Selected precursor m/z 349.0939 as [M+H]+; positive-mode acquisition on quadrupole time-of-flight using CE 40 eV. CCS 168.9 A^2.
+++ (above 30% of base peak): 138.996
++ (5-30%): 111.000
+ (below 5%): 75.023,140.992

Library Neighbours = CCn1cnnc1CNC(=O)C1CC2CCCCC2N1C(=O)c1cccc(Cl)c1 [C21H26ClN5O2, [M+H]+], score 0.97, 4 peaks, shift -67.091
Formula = C15H16ClF3N2O2
Name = 1-[4-(3-chlorobenzoyl)-1,4-diazepan-1-yl]-3,3,3-trifluoropropan-1-one
Smiles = C1CCN(C(=O)c2cccc(Cl)c2)CCN1C(=O)CC(F)(F)F
